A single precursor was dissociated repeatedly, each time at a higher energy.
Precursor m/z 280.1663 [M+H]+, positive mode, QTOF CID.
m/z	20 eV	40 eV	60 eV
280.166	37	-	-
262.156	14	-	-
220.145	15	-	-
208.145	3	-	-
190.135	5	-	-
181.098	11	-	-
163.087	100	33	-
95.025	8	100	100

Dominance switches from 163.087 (C9H11N2O+) to 95.025 (C4H3N2O+) across the collision energy range.
fragments: 262.156 C14H20N3O2+; 220.145 C12H18N3O+; 163.087 C9H11N2O+; 95.025 C4H3N2O+
formula: C14H21N3O3
smiles: CCN(CCC(=O)O)C(=O)c1ccn(C2CCCC2)n1
name: 3-[1-(1-cyclopentyl-1H-pyrazol-3-yl)-N-ethylformamido]propanoic acid
